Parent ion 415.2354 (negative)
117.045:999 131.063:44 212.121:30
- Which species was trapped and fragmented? [M+HCOO]-
- Neutral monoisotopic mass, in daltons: 370.2369
- Deduce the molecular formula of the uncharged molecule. C21H30N4O2
- Peak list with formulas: 131.063 C8H7N2-, 117.045 C7H5N2-
- Suggested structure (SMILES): CC(C)CC(=O)NCCC(=O)N1CCCC(Cn2cnc3ccccc32)C1
- MS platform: Bruker timsTOF Pro 2
- Which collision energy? 60 eV
- CCS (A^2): 205.1
